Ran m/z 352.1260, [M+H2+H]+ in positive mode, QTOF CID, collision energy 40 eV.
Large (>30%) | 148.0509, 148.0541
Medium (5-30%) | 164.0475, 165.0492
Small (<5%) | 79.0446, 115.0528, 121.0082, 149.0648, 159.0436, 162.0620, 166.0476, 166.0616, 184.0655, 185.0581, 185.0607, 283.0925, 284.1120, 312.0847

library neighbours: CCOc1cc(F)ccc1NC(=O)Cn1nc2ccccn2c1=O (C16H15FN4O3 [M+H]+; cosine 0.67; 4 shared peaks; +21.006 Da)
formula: C17H14F3N3O2
smiles: O=c1c2ccncc2ncn1CC(O)Cc1ccc(C(F)(F)F)cc1
